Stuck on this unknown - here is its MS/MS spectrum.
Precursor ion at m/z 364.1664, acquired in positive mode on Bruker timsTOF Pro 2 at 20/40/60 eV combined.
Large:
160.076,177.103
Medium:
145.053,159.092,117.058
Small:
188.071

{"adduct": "[M+H]+", "formula": "C21H21N3O3", "smiles": "COc1ccc2[nH]cc(CC(=O)Nc3ccccc3N3CCCC3=O)c2c1", "name": "2-(5-methoxy-1H-indol-3-yl)-N-[2-(2-oxopyrrolidin-1-yl)phenyl]acetamide"}
